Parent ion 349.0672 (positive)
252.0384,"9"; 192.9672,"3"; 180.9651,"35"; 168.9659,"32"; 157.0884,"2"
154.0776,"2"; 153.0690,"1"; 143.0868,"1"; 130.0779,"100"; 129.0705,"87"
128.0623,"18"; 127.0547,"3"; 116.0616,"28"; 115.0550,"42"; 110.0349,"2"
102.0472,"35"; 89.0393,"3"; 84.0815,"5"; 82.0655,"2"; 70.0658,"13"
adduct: [M+H]+
neutral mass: 348.0586
formula: C15H17BrN4O
fragments: 130.0779 C10H10+, 129.0705 C10H9+, 115.0550 C9H7+
diagnostic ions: 84.0815 = tetrahydropyridinium (piperidine type)
smiles: O=C(Cn1ccnn1)N1CCC(c2cccc(Br)c2)CC1
instrument: Bruker timsTOF Pro 2
collision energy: 60 eV
ccs: 183.6
